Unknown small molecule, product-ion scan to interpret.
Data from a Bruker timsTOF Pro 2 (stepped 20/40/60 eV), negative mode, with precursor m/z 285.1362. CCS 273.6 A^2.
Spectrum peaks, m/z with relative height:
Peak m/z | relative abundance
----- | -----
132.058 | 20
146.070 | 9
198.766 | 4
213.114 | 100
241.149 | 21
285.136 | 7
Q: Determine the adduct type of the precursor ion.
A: [M-H]-
Q: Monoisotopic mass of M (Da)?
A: 286.1430
Q: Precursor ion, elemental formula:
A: C15H17N4O2-
Q: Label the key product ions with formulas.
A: 213.114 C12H13N4-
Q: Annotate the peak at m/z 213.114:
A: C12H13N4-
Q: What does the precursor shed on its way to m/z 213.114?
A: C3H4O2
Q: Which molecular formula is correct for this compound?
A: C15H18N4O2
Q: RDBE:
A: 9
Q: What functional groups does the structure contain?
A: carboxylic acid, pyrazole, pyrimidine
Q: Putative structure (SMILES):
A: Cc1n[nH]c(C)c1C=Cc1ncc(C(=O)O)c(C(C)C)n1
